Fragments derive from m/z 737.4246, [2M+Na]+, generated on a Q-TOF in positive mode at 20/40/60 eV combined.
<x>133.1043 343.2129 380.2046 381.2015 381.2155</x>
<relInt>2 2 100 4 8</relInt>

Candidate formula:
C19H27N5O2
Proposed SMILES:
CC(C)c1n[nH]c(C2CN(C(=O)C3(C#N)CCOCC3)CC2C2CC2)n1
